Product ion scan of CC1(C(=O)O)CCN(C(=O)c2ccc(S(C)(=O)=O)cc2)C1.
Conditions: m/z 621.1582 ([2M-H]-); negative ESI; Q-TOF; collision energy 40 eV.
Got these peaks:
#m/z|Intensity [%]
155.017|5
266.086|41
310.076|100
Collision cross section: 234.9
